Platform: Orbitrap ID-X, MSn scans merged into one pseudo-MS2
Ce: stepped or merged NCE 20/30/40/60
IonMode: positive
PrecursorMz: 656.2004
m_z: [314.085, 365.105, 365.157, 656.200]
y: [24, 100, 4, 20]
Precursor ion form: [M+Na]+. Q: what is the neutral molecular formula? C23H39NO19. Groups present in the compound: carboxylic acid, amide, aldehyde, alcohol. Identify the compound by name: 3'-Sialyllactose. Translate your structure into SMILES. CC(=O)NC1C(O)CC(OC2C(O)C(CO)OC(OC(C(O)CO)C(O)C(O)C=O)C2O)(C(=O)O)OC1C(O)C(O)CO.
